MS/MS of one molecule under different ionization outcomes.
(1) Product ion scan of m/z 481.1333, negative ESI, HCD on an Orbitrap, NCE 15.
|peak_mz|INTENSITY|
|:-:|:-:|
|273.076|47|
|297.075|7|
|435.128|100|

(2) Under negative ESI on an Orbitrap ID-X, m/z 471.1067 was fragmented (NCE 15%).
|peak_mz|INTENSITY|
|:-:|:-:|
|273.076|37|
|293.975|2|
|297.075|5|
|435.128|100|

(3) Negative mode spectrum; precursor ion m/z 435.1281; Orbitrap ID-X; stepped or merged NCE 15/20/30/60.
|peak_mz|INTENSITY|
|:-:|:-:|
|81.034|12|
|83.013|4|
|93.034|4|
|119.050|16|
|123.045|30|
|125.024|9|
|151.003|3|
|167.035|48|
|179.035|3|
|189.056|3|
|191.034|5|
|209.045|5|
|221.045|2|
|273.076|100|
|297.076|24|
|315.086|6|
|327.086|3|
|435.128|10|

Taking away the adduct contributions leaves 436.1351 from 481.1333 as [M+HCOO]-; 436.1373 from 471.1067 as [M+Cl]-; 436.1354 from 435.1281 as [M-H]-.
What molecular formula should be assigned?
C21H24O10
Which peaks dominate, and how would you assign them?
from the [M+HCOO]- precursor, 435.128 C21H23O10-; 297.075 C17H13O5-; 273.076 C15H13O5-
NPClassifier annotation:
Shikimates and Phenylpropanoids / Flavonoids
Structure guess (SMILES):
O=C(CCc1ccc(O)cc1)c1c(O)cc(OC2OC(CO)C(O)C(O)C2O)cc1O
Any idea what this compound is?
Trilobatin
